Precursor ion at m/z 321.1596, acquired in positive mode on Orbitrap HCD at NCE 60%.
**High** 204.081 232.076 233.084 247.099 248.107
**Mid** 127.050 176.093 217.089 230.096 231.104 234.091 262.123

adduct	[M+H]+
candidate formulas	C20H20N2O2 (-0.5 ppm), C11H22FN6O2P (-0.8 ppm), C12H22ClFN6O (-1.4 ppm); 19 CHNOPSFCl formulas within 5 ppm
formula	C20H20N2O2
smiles	c1cccc2[nH]c(-c3cccc(OC)c3)c(C3CCC(=O)N3C)c12
